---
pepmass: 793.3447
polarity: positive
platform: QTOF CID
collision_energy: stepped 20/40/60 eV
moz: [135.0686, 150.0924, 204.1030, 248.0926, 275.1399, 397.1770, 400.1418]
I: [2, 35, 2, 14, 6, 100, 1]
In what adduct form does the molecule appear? [2M+H]+
From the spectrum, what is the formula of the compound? C22H24N2O5
Precursor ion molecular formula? C44H49N4O10+
Equivalents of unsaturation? 12
Which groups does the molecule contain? amide, lactam, phenol, methoxy, benzene ring
Please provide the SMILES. COc1ccc(C)cc1N1CC(C(=O)N2CCOc3cc(O)ccc3C2)CC1=O
Which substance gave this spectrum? 4-(8-hydroxy-2,3,4,5-tetrahydro-1,4-benzoxazepine-4-carbonyl)-1-(2-methoxy-5-methylphenyl)pyrrolidin-2-one
